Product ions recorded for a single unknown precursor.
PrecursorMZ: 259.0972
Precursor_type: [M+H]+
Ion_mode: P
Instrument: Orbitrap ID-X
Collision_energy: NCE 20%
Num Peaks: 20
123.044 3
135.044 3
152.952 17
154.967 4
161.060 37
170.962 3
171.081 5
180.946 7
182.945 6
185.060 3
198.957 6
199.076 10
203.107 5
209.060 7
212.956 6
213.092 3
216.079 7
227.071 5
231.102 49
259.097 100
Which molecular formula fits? C15H14O4. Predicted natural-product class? Shikimates and Phenylpropanoids; Styrylpyrones; Kavalactones and derivatives. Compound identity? Yangonin. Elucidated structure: COc1ccc(C=Cc2cc(OC)cc(=O)o2)cc1. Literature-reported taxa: Piper methysticum, Piper majusculum.
